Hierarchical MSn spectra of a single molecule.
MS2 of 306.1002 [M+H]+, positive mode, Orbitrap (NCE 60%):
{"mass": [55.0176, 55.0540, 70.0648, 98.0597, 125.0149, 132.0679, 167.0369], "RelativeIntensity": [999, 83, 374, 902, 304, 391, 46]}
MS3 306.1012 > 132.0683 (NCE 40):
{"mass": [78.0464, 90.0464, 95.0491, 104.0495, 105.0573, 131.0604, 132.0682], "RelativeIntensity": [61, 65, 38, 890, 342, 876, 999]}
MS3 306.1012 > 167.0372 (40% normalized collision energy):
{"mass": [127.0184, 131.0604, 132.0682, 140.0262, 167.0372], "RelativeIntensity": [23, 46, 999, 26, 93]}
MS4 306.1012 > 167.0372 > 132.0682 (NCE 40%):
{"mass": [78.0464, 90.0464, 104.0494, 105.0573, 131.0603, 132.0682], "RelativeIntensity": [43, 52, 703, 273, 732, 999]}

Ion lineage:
C15H17ClN3O2+ -(C7H9ClNO2)-> C8H8N2+
C15H17ClN3O2+ -(C7H9NO2)-> C8H8ClN2+ -(Cl)-> C8H8N2+
FORMULA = C15H16ClN3O2
SMILES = N1C(=O)CCCC1Cc1nc(Cc2cccc(Cl)c2)no1
